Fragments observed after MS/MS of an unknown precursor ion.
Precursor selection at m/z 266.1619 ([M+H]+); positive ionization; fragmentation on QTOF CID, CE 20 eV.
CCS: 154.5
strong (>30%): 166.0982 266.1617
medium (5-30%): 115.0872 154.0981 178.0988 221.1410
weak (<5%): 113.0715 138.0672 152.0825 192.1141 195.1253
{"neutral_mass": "265.1539", "neutral_losses": "CH3NO (formamide (or NH3 + CO)) to 221.1410", "formula": "C12H19N5O2", "smiles": "COc1ccnc(N2CCCN(CC(N)=O)CC2)n1"}
